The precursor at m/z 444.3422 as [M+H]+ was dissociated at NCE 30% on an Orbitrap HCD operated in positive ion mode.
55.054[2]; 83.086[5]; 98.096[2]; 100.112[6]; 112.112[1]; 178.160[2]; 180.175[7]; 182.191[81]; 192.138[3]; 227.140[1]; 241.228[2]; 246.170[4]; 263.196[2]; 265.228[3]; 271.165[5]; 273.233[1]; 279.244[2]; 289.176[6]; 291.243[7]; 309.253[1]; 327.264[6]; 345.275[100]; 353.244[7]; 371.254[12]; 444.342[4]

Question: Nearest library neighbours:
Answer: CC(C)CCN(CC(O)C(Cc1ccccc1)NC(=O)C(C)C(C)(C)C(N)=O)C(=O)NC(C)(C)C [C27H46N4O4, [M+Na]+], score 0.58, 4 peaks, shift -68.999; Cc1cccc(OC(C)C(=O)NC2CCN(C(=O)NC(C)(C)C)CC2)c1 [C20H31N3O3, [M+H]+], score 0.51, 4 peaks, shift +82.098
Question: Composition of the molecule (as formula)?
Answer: C23H45N3O5
Question: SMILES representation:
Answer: CC(C)(C)NC(=O)N(CCCCCCN1CC(O)C(O)C(O)C1CO)C1CCCCC1
